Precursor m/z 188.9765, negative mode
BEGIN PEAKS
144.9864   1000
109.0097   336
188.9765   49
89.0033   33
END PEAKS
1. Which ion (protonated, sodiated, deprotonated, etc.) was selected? [M-H]-
2. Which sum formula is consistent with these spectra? C7H4ClFO3
3. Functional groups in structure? carboxylic acid; phenol; benzene ring; aryl fluoride; aryl chloride
4. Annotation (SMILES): O=C(O)c1cc(F)cc(Cl)c1O
5. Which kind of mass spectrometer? Orbitrap ID-X
6. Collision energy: 30% (normalized)
